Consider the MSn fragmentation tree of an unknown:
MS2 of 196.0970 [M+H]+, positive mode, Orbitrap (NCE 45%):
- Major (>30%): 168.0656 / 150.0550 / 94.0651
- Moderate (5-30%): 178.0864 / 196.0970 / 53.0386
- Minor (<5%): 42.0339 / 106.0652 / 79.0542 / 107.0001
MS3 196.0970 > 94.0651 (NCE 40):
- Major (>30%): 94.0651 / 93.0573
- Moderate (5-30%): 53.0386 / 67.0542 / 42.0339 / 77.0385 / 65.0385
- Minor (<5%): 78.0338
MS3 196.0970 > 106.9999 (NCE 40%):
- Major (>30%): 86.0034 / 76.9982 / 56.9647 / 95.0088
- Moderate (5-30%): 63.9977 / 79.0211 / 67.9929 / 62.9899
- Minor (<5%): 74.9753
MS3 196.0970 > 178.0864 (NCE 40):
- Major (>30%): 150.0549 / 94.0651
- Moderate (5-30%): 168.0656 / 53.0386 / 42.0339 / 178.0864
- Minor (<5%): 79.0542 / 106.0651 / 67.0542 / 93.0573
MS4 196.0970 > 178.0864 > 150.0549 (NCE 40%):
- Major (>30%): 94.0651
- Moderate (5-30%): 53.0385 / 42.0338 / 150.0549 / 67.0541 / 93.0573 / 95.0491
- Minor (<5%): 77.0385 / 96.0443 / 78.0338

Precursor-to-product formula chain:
C10H14NO3+ -(C4H6O3)-> C6H8N+
C10H14NO3+ -(H2O)-> C10H12NO2+ -(C2H4)-> C8H8NO2+
Formula: C10H13NO3
Smiles: CCn1c(C)cc(C)c(C(=O)O)c1=O
